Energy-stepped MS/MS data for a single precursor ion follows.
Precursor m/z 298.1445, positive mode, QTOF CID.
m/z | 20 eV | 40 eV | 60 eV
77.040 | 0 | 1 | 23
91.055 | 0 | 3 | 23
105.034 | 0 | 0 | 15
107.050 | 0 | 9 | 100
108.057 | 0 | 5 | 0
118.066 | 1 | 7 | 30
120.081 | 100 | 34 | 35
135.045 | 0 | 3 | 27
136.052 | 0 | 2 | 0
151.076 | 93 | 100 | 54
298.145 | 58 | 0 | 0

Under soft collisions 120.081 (C8H10N+) leads; under hard collisions 107.050 (C7H7O+) leads.
{"adduct": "[M+H]+", "formula": "C18H19NO3", "smiles": "COc1ccc(CC(=O)N2CCc3ccccc32)cc1OC"}
